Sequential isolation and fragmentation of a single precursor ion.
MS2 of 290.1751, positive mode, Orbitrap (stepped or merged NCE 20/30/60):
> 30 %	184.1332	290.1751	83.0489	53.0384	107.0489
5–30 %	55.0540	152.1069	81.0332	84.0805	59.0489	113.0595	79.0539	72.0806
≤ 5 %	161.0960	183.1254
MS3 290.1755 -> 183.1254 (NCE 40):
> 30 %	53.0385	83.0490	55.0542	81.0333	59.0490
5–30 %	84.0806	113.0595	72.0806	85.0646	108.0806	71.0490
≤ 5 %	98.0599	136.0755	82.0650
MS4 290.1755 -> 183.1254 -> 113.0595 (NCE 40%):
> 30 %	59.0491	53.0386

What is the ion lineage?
C17H24NO3+ -(C7H7O)-> C10H17NO2+ -(C4H8N)-> C6H9O2+
ADDUCT	[M+H]+
FORMULA	C17H23NO3
SMILES	CC1(C)CN(CC2(C(=O)OC)CC2)Cc2ccccc2O1
